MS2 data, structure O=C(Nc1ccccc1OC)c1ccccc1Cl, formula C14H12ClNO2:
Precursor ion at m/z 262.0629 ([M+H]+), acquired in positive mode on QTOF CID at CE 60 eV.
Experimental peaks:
Dominant [over 30%] | 111.000 [C6H4Cl+]
Intermediate [5 to 30%] | 75.024 [C6H3+] / 74.016 [C6H2+]
Minor [up to 5%] | 84.985 / 73.008 [C6H+]
CCS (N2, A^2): 151.8
